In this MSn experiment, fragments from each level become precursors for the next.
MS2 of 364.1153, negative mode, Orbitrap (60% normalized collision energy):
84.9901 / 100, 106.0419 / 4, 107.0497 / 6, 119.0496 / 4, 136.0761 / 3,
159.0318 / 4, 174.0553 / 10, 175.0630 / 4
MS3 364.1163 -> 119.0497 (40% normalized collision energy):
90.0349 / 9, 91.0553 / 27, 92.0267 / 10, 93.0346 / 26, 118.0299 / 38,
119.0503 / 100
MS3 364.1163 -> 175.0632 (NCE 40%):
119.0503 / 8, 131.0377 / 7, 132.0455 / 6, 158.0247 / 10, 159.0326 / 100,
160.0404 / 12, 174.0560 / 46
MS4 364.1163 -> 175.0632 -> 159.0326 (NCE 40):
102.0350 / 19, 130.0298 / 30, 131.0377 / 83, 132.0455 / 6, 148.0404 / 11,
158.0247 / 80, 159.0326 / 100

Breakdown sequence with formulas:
C19H17F3NO3- -(C11H10F3NO2)-> C8H7O-
C19H17F3NO3- -(C9H8F3O)-> C10H9NO2- -(CH4)-> C9H5NO2-
adduct: [M-H]-
formula: C19H18F3NO3
smiles: CN(Cc1cccc(O)c1)C(=O)C1CC1c1ccccc1OC(F)(F)F
